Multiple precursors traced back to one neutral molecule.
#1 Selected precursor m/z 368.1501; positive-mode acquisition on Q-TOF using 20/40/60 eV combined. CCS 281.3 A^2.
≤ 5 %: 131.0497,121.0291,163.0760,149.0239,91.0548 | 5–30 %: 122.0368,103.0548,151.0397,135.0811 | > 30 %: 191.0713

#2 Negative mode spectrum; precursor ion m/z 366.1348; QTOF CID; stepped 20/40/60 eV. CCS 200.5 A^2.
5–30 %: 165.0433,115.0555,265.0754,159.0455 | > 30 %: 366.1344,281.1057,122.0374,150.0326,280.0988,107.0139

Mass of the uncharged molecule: 367.1428 from 368.1501 as [M+H]+; 367.1421 from 366.1348 as [M-H]-.
Which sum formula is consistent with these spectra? C21H21NO5. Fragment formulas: from the [M+H]+ precursor, 191.0713 C11H11O3+, 151.0397 C8H7O3+, 135.0811 C9H11O+, 122.0368 C7H6O2+, 103.0548 C8H7+. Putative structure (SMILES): C=CCOc1ccc(C(=O)NC2(C(=O)O)Cc3ccccc3C2)cc1OC. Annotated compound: 2-[3-methoxy-4-(prop-2-en-1-yloxy)benzamido]-2,3-dihydro-1H-indene-2-carboxylic acid.
